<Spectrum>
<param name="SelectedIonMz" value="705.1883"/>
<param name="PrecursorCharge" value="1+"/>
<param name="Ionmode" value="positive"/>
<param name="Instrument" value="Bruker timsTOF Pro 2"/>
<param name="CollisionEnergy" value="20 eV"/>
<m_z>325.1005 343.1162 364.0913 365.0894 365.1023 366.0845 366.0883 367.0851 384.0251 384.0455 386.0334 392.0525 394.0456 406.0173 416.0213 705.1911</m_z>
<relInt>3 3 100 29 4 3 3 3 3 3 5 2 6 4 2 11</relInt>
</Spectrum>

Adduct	[2M+Na]+
Formula	C15H17F2N3O2S
